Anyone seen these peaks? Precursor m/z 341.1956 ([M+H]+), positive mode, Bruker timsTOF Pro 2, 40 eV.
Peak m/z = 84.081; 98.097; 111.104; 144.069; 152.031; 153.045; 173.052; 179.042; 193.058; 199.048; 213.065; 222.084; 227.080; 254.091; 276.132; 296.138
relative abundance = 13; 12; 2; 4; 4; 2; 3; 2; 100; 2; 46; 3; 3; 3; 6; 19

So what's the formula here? C17H23F3N4
Propose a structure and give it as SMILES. C(#N)c1ccc(C(F)(F)F)c(NCCN2CCC(N(C)C)CC2)c1
Which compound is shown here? 3-({2-[4-(dimethylamino)piperidin-1-yl]ethyl}amino)-4-(trifluoromethyl)benzonitrile
